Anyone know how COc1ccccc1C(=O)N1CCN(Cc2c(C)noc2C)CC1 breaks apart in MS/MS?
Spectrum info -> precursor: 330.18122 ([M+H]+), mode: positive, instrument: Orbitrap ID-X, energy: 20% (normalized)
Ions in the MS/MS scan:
strong (>30%): 110.05953 135.04356 221.12820
medium (5-30%): 330.18076
weak (<5%): 68.04907
